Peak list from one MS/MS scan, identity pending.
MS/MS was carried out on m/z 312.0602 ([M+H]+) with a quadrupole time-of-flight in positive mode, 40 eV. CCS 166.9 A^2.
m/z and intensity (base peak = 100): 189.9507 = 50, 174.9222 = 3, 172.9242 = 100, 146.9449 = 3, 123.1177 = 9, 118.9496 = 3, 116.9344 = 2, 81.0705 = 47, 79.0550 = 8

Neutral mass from [M+H]+: 312.0602 - 1.0073 = 311.0529 Da.
Allowing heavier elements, C14H18BrNO2 fits at +2.7 ppm (RDBE 6).
Fragment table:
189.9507 C5H5BrNO2+, loss of C9H14
172.9242 C5H2BrO2+, loss of C9H17N
123.1177 C9H15+, loss of C5H4BrNO2
81.0705 C6H9+, loss of C8H10BrNO2
79.0550 C6H7+, loss of C8H12BrNO2
Likely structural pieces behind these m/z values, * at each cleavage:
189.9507 *NC(=O)c1ccc(Br)o1
172.9242 *C(=O)c1ccc(Br)o1
123.1177 *C(C)C1CC2CCC1C2
81.0705 *CC1CCC(*)C1
Output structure CC(NC(=O)c1ccc(Br)o1)C1CC2CCC1C2, formula C14H18BrNO2.
